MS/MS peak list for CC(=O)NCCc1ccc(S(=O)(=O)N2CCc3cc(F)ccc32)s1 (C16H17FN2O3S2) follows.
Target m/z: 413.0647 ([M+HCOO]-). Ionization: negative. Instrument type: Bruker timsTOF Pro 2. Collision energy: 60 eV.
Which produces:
strong (>30%): 109.0105 134.0406 [C8H5FN-] 136.0566 [C8H7FN-]
medium (5-30%): 96.0032 [C5H4S-]
weak (<5%): 97.0118 [C5H5S-] 166.0325 [C8H8NOS-]
